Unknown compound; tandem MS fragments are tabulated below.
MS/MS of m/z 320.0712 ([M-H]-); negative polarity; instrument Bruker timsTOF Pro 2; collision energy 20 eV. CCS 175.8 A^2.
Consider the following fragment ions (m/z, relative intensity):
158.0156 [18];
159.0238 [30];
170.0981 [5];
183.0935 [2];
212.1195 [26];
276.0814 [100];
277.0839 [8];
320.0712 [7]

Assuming [M-H]-, subtracting the adduct gives 320.0712 + 1.0073 = 321.0785 Da for the neutral.
Got 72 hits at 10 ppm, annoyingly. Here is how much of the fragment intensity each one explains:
C14H15N3O4S +0.5 ppm, 96%
C7H21ClN5O3PS -2.0 ppm, 96%
C9H18F3N3O2S2 -2.4 ppm, 85%
C11H16FN3O5S -3.1 ppm, 86%
C12H20NO5PS -4.7 ppm, 86%
Fragment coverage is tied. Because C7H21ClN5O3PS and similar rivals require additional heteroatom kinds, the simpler C14H15N3O4S is chosen (+0.5 ppm; RDBE 9).
How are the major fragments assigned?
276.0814 C13H14N3O2S-, loss of carbon dioxide (CO2)
158.0156 C5H6N2O2S-, loss of C9H8NO2
Substructure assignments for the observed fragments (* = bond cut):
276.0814 *c1cccc2c1N(S(=O)(=O)c1cnn(C)c1C)CC2
158.0156 *S(=O)(=O)c1cnn(C)c1C
Spectrum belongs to 1-[(1,5-dimethyl-1H-pyrazol-4-yl)sulfonyl]-2,3-dihydro-1H-indole-7-carboxylic acid (C14H15N3O4S); structure given as Cc1c(S(=O)(=O)N2CCc3cccc(C(=O)O)c32)cnn1C.
